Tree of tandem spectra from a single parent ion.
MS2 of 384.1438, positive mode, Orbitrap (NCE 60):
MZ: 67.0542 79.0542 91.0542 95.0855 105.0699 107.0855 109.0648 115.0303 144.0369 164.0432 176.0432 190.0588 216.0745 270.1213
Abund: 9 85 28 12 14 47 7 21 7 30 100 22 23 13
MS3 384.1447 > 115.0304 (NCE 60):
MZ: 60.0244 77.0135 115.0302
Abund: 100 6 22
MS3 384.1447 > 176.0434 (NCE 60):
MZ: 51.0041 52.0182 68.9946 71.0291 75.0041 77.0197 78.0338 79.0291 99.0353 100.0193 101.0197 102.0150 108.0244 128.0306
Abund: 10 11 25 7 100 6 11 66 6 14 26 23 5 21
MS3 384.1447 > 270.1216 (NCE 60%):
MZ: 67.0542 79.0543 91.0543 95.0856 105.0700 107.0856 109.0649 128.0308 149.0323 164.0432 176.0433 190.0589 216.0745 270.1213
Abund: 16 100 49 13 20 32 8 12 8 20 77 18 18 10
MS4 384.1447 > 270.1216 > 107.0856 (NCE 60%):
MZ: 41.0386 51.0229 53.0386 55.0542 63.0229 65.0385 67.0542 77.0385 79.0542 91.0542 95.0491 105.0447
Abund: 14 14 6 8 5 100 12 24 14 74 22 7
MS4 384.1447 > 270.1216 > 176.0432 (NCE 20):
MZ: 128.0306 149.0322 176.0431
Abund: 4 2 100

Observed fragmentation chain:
C17H18F4N5O+ -(C13H14F3N3)-> C4H4FN2O+
C17H18F4N5O+ -(C11H13FN2O)-> C6H5F3N3+
C17H18F4N5O+ -(C4H3FN2O)-> C13H15F3N3+ -(C5H4F3N3)-> C8H11+
C17H18F4N5O+ -(C4H3FN2O)-> C13H15F3N3+ -(C7H10)-> C6H5F3N3+
Which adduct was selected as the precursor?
[M+H]+
Neutral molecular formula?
C17H17F4N5O
SMILES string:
Fc1cnc(OCC23CCCC2CN(c2ccc(C(F)(F)F)nn2)C3)nc1
